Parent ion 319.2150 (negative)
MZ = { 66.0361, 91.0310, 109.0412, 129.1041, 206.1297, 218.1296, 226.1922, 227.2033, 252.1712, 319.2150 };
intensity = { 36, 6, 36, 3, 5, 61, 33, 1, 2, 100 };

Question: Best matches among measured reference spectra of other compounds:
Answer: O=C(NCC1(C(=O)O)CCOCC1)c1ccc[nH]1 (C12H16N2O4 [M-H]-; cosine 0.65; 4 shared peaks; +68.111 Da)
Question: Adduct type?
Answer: [M-H]-
Question: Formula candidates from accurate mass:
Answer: C15H33N2O3P (-1.9 ppm), C17H28N4O2 (+3.3 ppm), C17H36OS2 (+4.7 ppm), C14H32N4O2S (-7.2 ppm); 12 CHNOPSFCl formulas within 10 ppm
Question: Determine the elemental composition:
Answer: C17H28N4O2
Question: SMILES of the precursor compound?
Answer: C(C(=O)NC(C)(C)C)N1CCC(CNC(=O)c2ccc[nH]2)CC1
Question: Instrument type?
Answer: Bruker timsTOF Pro 2
Question: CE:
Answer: 40 eV
Question: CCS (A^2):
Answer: 182.9
